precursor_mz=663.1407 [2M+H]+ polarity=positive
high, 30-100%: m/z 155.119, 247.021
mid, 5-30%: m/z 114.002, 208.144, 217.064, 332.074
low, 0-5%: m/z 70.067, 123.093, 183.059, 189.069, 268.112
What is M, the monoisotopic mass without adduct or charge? 331.0660. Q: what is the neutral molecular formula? C12H17N3O4S2. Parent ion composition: C24H35N6O8S4+. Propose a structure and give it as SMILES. Cc1[nH]c(=O)sc1S(=O)(=O)N1CCCC1C(=O)NC1CC1. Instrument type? Bruker timsTOF Pro 2. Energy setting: 40 eV. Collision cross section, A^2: 232.6.
